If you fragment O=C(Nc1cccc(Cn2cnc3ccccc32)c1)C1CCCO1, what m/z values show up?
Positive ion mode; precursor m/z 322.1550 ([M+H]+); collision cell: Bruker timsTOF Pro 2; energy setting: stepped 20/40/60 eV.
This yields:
30-100%: 176.108,322.156. 5-30%: 91.055,106.066,108.082,130.066,134.061,143.074,148.077,204.102. 0-5%: 79.055,120.082,132.082,158.097,224.119.
Collision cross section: 181.7
